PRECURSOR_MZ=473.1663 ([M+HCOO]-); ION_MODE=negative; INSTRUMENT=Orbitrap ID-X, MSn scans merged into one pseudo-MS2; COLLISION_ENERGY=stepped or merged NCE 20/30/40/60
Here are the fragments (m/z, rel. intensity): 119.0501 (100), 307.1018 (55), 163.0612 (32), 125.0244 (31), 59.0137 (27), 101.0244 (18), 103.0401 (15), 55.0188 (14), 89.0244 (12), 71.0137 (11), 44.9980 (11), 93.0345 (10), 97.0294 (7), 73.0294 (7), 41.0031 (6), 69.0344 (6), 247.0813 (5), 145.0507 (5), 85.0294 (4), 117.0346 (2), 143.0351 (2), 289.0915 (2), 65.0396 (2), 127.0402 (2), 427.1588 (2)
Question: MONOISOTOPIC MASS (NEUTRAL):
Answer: 428.1682
Question: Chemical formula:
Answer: C20H28O10
Question: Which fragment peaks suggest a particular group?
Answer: 59.0137 = acetate or sugar cross-ring ion
Question: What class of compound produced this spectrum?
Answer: Organooxygen compounds / Carbohydrates and carbohydrate conjugates
Question: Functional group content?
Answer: alcohol; glycoside; benzene ring
Question: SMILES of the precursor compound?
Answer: C1(O)C(Oc2ccc(C=C)cc2)OC(COC2OC(C)C(O)C(O)C2O)C(O)C1O
